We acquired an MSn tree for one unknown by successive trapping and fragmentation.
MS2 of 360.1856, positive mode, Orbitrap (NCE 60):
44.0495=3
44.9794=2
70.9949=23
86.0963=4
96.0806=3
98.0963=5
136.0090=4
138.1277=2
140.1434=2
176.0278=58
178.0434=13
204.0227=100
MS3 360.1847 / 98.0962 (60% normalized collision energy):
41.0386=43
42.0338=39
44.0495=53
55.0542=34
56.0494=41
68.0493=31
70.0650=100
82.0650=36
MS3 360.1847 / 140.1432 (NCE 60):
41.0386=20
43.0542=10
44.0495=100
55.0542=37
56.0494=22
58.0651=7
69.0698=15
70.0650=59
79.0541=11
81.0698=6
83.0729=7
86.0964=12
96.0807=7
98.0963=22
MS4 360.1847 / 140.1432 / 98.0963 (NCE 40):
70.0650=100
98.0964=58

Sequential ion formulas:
C18H26N5OS+, minus C12H14N4OS gives C6H12N+
C18H26N5OS+, minus C9H8N4OS gives C9H18N+, minus C3H6 gives C6H12N+
adduct	[M+H]+
formula	C18H25N5OS
smiles	Cc1nc(-c2ncccn2)sc1C(=O)NCC1CCCN(C(C)C)C1
